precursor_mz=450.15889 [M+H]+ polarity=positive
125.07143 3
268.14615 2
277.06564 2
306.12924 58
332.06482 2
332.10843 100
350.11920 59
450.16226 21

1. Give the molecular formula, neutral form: C23H23N5O3S
2. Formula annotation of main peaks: 125.07143 C6H9N2O+
3. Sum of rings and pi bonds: 15
4. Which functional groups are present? nitrile, sulfonamide, urea, benzene ring
5. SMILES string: CC1=C(c2ccccc2)S(=O)(=O)N=C1N1CCCN(C(=O)Nc2cccc(C#N)c2)CC1
6. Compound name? N-(3-CYANOPHENYL)-4-(4-METHYL-1,1-DIOXIDO-5-PHENYL-3-ISOTHIAZOLYL)-1,4-DIAZEPANE-1-CARBOXAMIDE
7. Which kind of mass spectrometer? Orbitrap ID-X
8. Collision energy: NCE 20%
